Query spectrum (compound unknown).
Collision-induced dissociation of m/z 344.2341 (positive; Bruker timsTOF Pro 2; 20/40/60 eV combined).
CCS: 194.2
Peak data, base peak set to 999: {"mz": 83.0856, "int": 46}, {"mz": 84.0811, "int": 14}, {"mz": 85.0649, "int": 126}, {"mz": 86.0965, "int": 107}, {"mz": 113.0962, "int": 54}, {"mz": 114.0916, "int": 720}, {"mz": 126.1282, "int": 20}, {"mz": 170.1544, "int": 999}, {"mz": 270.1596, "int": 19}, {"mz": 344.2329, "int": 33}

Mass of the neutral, [M+H]+ basis: 344.2341 - 1.0073 = 343.2268 Da
20 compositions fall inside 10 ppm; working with C20H29N3O2 (+2.5 ppm; RDBE 8).
Can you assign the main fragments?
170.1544 C10H20NO+, loss of C10H10N2O
114.0916 C6H12NO+, loss of C14H18N2O
113.0962 C7H13O+, loss of C13H17N3O
86.0965 C5H12N+, loss of C15H18N2O2
85.0649 C5H9O+, loss of C15H21N3O
83.0856 C6H11+, loss of C14H19N3O2
Pieces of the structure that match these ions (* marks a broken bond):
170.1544 *CN(CC)C1CCOC(C)(C)C1
113.0962 *C1CCOC(C)(C)C1
We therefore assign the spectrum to CCc1ccc(-c2noc(CN(CC)C3CCOC(C)(C)C3)n2)cc1, a compound of formula C20H29N3O2.
